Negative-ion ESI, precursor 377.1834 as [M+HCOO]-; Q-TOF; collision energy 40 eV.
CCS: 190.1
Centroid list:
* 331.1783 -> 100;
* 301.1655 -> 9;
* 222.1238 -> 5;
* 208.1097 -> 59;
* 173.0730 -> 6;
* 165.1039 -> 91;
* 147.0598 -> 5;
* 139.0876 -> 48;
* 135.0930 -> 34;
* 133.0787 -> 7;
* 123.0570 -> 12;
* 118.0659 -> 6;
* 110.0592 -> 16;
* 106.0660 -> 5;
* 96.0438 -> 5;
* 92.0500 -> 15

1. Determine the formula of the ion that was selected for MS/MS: C18H25N4O5-
2. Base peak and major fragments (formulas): 331.1783 C17H23N4O3-; 208.1097 C10H14N3O2-; 165.1039 C9H13N2O-
3. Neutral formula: C17H24N4O3
4. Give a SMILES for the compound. Cc1noc(C)c1CCNC(=O)C1CCCOC1c1cnn(C)c1
